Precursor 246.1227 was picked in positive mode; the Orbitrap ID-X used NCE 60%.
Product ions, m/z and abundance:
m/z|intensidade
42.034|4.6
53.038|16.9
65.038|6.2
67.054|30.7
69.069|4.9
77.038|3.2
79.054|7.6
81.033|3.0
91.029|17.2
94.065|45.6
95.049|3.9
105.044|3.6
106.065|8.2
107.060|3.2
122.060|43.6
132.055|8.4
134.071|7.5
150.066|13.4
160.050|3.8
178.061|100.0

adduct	[M+H]+
formula	C13H15N3O2
smiles	Cc1cc(C(=O)O)c2cnn(C3CCCC3)c2n1
